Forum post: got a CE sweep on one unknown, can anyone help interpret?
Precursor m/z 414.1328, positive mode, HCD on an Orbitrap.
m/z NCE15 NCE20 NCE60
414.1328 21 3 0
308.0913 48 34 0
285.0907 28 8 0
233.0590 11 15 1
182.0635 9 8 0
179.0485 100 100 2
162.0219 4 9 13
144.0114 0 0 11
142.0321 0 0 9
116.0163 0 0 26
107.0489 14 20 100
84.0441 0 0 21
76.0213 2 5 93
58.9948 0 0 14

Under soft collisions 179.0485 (C5H11N2O3S+) leads; under hard collisions 107.0489 (C7H7O+) leads.
{"adduct": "[M+H]+", "fragments": "308.0913 C10H18N3O6S+, 285.0907 C12H17N2O4S+, 233.0590 C8H13N2O4S+, 179.0485 C5H11N2O3S+, 162.0219 C5H8NO3S+, 144.0114 C5H6NO2S+, 116.0163 C4H6NOS+, 107.0489 C7H7O+", "formula": "C17H23N3O7S", "class": "Carboxylic acids and derivatives", "smiles": "c1cc(O)ccc1CSCC(NC(=O)CCC(N)C(=O)O)C(=O)NCC(=O)O", "name": "S-(4-Hydroxybenzyl)glutathione", "reported_from": "Gastrodia elata"}
